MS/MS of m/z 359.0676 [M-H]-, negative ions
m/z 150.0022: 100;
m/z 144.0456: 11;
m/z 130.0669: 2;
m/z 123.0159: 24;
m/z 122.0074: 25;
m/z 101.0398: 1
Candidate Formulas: C12H13F5N2O5 (+1.1 ppm), C18H14F2N2O2S (+1.3 ppm), C11H21ClN2O7S (-2.6 ppm), C15H21ClN2O2S2 (+4.4 ppm), C12H17Cl2F3N4O (+4.8 ppm); 142 CHNOPSFCl formulas within 10 ppm
Formula: C18H14F2N2O2S
Fragments: 150.0022 C7H4NOS-, 144.0456 C9H6NO-, 122.0074 C6H4NS-
Smiles: C=C1c2ccccc2C(=O)N1CC(=O)Nc1ccc(SC(F)F)cc1
Instrument: Bruker timsTOF Pro 2
Collision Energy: 60 eV
Ccs: 186.5
